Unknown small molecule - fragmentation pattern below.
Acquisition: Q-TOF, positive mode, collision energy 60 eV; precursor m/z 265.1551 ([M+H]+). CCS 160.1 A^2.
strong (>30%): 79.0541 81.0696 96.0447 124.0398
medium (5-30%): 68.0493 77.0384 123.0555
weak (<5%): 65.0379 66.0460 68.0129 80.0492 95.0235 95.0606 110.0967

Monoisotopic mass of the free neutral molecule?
264.1474
Elemental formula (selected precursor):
C14H21N2O3+
Annotate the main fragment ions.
124.0398 C6H6NO2+; 123.0555 C6H7N2O+; 96.0447 C5H6NO+; 81.0696 C6H9+; 79.0541 C6H7+; 77.0384 C6H5+; 68.0493 C4H6N+; 68.0129 C3H2NO+
What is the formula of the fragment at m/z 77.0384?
C6H5+
Neutral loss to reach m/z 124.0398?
C8H15NO
What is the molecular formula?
C14H20N2O3
Total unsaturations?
6
functional_groups:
amide, morpholine
Propose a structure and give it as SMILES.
C(C)c1nc(C(=O)N2CCOC3(CCCC3)C2)co1
